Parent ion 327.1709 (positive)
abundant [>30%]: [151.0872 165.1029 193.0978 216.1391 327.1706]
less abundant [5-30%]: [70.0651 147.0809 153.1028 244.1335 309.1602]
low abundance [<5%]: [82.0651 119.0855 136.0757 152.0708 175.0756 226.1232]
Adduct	[M+H]+
Formula	C19H22N2O3
Fragments	216.1391 C14H18NO+, 193.0978 C10H13N2O2+, 165.1029 C9H13N2O+
Diagnostic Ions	70.0651 = pyrrolinium (proline/pyrrolidine immonium)
Smiles	Cc1cc(C2CCCN2C(=O)COc2ccc3c(c2)CCC3)no1
Instrument	Bruker timsTOF Pro 2
Collision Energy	20 eV
Ccs	182.9
